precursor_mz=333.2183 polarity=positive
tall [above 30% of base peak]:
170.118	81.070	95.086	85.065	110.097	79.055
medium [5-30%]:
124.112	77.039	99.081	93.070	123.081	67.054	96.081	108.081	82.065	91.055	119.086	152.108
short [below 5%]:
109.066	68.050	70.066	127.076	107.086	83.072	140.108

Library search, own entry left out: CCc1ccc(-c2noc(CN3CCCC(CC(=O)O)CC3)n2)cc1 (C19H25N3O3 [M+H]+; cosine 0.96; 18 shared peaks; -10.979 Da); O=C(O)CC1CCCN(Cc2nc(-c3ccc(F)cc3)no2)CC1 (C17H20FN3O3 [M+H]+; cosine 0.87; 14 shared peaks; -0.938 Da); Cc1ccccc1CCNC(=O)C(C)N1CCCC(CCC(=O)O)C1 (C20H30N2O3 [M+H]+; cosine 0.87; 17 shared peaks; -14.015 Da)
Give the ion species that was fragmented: [M+H]+
Neutral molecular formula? C19H28N2O3
Annotated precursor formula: C19H29N2O3+
Do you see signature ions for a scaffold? 77.039 = phenyl
Which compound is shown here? 2-[1-({[2-(2-methylphenyl)ethyl]carbamoyl}methyl)azepan-4-yl]acetic acid
SMILES: c1(CCNC(=O)CN2CCCC(CC(=O)O)CC2)ccccc1C
Instrument: Bruker timsTOF Pro 2
Which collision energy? 60 eV
Collision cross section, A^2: 182.1
